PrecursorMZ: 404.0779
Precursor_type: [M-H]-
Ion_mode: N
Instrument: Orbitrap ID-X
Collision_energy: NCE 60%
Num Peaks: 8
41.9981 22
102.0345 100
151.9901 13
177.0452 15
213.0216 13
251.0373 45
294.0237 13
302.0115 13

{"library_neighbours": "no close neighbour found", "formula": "C20H15ClF3N3O", "diagnostic_ions": "41.9981 = cyanate", "rdbe": "13", "smiles": "N#Cc1ccc(C2(C3CC3)c3cc(Cl)ccc3NC(=O)N2CC(F)(F)F)cc1"}
